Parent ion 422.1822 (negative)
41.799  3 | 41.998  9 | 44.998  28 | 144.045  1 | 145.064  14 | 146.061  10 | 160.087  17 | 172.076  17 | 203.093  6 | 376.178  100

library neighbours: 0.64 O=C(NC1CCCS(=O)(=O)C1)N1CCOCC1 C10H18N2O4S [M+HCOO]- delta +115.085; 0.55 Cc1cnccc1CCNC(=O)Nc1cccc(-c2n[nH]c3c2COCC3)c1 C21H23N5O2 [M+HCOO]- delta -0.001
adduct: [M+HCOO]-
neutral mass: 377.1852
formula: C21H23N5O2
smiles: Cc1nc2c(cc1C(=O)NC(C)c1ccc3c(c1)CCC(=O)N3)c(C)nn2C
instrument: Orbitrap ID-X
collision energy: stepped or merged NCE 15/20/60
